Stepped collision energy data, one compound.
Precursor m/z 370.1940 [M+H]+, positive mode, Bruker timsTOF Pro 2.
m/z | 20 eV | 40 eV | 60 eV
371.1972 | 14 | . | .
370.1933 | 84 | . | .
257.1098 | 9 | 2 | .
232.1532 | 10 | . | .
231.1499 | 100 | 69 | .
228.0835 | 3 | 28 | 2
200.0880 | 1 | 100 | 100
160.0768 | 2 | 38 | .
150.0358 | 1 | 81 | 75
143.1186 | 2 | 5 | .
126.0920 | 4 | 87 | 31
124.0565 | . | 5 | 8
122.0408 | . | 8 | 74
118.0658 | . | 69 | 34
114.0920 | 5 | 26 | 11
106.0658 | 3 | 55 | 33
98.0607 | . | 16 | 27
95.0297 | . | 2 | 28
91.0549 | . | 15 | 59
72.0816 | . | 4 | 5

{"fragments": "228.0835 C14H11FNO+; 200.0880 C13H11FN+; 150.0358 C8H5FNO+; 126.0920 C7H12NO+; 122.0408 C7H5FN+; 114.0920 C6H12NO+; 98.0607 C5H8NO+; 95.0297 C6H4F+", "formula": "C21H24FN3O2", "smiles": "O=C(Nc1ccc(F)cc1)C(NCCC(=O)N1CCCC1)c1ccccc1", "name": "N-(4-fluorophenyl)-2-{[3-oxo-3-(pyrrolidin-1-yl)propyl]amino}-2-phenylacetamide"}
